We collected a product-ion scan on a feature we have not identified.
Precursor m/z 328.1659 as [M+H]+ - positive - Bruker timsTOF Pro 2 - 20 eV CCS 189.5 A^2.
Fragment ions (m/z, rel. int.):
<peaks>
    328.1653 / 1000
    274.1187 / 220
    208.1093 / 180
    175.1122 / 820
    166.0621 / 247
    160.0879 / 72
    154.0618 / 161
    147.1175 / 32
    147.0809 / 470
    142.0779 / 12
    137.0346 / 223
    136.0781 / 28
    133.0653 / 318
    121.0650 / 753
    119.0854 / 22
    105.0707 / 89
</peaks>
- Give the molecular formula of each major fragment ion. 175.1122 C12H15O+; 147.0809 C10H11O+; 121.0650 C8H9O+
- Going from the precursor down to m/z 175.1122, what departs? C6H7N3O2
- Molecular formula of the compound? C18H21N3O3
- Ring/double-bond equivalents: 10
- Functional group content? amide, benzene ring
- Connectivity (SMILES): Cc1ccc(CNC(=O)c2ccc(=O)n(C)n2)c(OCC2CC2)c1
